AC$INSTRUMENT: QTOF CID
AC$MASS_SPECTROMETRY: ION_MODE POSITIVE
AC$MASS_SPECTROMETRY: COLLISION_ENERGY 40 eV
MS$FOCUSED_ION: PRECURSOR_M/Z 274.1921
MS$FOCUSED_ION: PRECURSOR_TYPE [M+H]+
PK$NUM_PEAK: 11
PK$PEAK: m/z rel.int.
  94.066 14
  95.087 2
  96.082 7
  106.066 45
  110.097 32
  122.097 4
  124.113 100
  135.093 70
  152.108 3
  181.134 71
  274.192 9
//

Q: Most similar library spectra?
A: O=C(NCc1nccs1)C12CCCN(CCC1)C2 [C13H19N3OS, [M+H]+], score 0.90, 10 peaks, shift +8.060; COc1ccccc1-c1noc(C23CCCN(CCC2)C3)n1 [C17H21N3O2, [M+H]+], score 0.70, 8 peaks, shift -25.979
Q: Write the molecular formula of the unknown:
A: C16H23N3O
Q: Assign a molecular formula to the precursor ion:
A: C16H24N3O+
Q: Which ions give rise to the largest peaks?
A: 181.134 C10H17N2O+, 135.093 C8H11N2+, 124.113 C8H14N+, 110.097 C7H12N+, 106.066 C7H8N+
Q: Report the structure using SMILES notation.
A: O=C(NCCc1ccccn1)C12CCCN(CCC1)C2
Q: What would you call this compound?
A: N-[2-(pyridin-2-yl)ethyl]-1-azabicyclo[3.3.1]nonane-5-carboxamide
